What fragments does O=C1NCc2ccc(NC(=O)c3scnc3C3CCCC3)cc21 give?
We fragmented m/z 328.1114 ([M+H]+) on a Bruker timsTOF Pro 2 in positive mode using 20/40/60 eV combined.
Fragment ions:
strong (>30%): 328.1125 [C17H18N3O2S+]
medium (5-30%): 91.0549 [C7H7+] 98.0065 [C4H4NS+] 154.0690 [C8H12NS+] 162.0378 [C9H8NS+] 180.0483 [C9H10NOS+] 224.1075
weak (<5%): 112.0223 [C5H6NS+] 118.0658 [C8H8N+] 119.0497 [C8H7O+] 125.0426 135.0268 [C8H7S+] 136.0229 [C7H6NS+] 152.0537 [C8H10NS+]
Ion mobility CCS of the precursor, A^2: 180.1
